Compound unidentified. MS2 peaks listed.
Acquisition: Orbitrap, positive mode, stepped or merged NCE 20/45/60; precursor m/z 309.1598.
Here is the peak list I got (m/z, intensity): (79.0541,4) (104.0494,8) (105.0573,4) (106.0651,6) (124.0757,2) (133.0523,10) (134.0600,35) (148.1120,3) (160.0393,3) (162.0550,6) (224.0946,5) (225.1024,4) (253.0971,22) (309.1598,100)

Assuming [M+H]+, what neutral mass results? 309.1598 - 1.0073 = 308.1525 Da.
Only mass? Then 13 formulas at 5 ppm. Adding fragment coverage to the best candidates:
C19H20N2O2 +0.1 ppm, 100%
C10H22FN6O2P -0.2 ppm, 49%
C16H21FN2O3 -3.6 ppm, 73%
On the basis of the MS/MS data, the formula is C19H20N2O2 (+0.1 ppm; 11 rings and double bonds).
Taking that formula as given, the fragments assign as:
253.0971 C15H13N2O2+, loss of butene (C4H8)
225.1024 C14H13N2O+, loss of C5H8O
224.0946 C14H12N2O+, loss of C5H9O
162.0550 C9H8NO2+, loss of C10H13N
134.0600 C8H8NO+, loss of C11H13NO
133.0523 C8H7NO+, loss of C11H14NO
106.0651 C7H8N+, loss of C12H13NO2
105.0573 C7H7N+, loss of C12H14NO2
104.0494 C7H6N+, loss of C12H15NO2
Compound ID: N-butyl-5-methyl-N-phenylfuro[3,2-b]pyridine-2-carboxamide; molecular formula C19H20N2O2; SMILES CCCCN(C(=O)c1cc2nc(C)ccc2o1)c1ccccc1
